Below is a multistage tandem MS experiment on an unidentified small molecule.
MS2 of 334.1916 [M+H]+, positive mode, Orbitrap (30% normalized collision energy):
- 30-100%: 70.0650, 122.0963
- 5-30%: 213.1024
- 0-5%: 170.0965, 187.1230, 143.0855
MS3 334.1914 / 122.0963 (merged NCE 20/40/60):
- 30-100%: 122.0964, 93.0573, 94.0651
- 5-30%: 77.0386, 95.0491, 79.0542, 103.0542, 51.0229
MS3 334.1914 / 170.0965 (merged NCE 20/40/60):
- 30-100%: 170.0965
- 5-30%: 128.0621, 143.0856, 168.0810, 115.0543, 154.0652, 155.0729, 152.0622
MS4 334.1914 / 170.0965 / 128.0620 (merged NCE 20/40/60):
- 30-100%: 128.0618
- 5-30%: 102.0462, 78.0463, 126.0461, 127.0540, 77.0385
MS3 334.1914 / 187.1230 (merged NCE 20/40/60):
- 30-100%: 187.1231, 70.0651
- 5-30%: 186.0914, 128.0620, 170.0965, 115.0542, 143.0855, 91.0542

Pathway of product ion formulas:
C21H24N3O+, minus C13H12N2O gives C8H12N+
C21H24N3O+, minus C9H12N2O gives C12H12N+, minus C2H4N gives C10H8+
C21H24N3O+, minus C9H9NO gives C12H15N2+
Elemental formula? C21H23N3O. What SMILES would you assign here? CCc1ccc(NC(=O)N2CCCC2C(C#N)c2ccccc2)cc1.
